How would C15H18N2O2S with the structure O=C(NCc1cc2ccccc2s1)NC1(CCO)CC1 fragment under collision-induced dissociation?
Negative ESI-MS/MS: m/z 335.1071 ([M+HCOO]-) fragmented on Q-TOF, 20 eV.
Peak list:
mz,intensity,formula
133.0120,3,C8H5S-
162.0380,8,C9H8NS-
188.0175,25,C10H6NOS-
259.0907,72,C14H15N2OS-
289.1013,100,C15H17N2O2S-
CCS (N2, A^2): 182.7
